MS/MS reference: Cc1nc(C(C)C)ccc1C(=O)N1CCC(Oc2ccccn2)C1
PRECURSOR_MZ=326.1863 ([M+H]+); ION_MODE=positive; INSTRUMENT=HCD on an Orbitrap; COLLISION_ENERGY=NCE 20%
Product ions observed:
{"Mz": [162.0913,326.1866,231.1495,96.0443], "ab": [100,76,31,8]}
